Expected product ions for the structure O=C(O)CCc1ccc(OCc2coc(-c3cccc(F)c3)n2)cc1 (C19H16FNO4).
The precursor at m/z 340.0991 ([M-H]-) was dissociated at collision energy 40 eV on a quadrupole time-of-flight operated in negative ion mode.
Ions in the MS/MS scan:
intense (30-100%)	119.0508
moderate (5-30%)	93.0350
faint (0-5%)	95.0297
Collision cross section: 182.9
